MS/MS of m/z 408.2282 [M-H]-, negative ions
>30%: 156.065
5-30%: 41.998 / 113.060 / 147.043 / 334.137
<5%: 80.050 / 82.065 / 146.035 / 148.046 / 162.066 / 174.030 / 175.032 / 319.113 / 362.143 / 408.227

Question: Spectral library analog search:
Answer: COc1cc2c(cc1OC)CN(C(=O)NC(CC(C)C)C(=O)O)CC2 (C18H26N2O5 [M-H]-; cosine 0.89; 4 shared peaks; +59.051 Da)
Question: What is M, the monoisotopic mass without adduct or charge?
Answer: 409.2365
Question: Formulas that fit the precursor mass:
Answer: C22H33F2N3S (-2.1 ppm), C24H31N3O3 (-2.6 ppm), C14H32ClF4N7 (+2.7 ppm), C17H36N3O6P (+3.2 ppm), C17H31N9OS (-4.3 ppm); 30 CHNOPSFCl formulas within 5 ppm
Question: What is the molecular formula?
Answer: C24H31N3O3
Question: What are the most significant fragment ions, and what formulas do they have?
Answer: 156.065 C7H10NO3-, 113.060 C6H9O2-, 82.065 C5H8N-, 41.998 CNO-
Question: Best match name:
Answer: rac-(2S,3R)-2-[(4-benzhydrylpiperazine-1-carbonyl)amino]-3-methyl-pentanoic acid
Question: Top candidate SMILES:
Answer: C(C)C(C)C(NC(=O)N1CCN(C(c2ccccc2)c2ccccc2)CC1)C(=O)O
Question: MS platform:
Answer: Orbitrap ID-X
Question: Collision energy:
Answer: merged NCE 20/30/60
